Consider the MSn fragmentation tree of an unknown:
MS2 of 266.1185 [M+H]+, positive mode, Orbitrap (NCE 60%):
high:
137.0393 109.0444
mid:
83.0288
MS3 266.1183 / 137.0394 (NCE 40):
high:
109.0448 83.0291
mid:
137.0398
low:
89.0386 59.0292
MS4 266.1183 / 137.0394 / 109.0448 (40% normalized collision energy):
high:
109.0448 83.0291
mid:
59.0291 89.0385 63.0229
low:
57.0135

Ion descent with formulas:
C14H17FNO3+, minus C6H11NO2 gives C8H6FO+, minus CO gives C7H6F+
MolecularFormula:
C14H16FNO3
Canonical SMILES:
C1N(C(=O)c2ccc(C)cc2F)CCC1(C)C(=O)O
